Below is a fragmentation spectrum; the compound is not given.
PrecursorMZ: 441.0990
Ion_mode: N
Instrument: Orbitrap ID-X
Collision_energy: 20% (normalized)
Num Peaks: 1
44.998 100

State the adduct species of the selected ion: [M+HCOO]-. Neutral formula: C19H22Cl2N2O3. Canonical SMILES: O=C(C1CC(=O)N(c2cc(Cl)cc(Cl)c2)C1)N1CC(C2CCOCC2)C1.
